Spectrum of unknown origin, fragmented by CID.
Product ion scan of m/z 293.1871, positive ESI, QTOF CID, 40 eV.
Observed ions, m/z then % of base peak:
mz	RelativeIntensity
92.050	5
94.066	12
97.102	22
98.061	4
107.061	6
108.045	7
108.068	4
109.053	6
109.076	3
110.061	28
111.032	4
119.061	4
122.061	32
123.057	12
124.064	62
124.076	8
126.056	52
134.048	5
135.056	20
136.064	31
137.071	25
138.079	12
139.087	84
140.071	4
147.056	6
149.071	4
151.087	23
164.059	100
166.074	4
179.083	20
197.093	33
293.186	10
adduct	[M+H]+
formula	C16H24N2O3
name	N-(6-methoxypyridin-3-yl)-N-methyl-2-[(4-methylcyclohexyl)oxy]acetamide
smiles	COc1ccc(N(C)C(=O)COC2CCC(C)CC2)cn1
